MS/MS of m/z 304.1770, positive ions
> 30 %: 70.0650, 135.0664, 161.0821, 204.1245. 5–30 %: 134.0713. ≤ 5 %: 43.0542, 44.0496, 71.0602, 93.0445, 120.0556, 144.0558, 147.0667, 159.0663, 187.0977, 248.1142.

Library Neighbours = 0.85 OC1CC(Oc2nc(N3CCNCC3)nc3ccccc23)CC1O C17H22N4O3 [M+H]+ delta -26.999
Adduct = [M+H]+
Formula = C15H21N5O2
Fragments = 204.1245 C10H14N5+, 161.0821 C8H9N4+, 135.0664 C6H7N4+
Smiles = CC(C)(C)OC(=O)N1CCN(c2ncnc3cc[nH]c23)CC1
Instrument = Orbitrap ID-X
Collision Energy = NCE 60
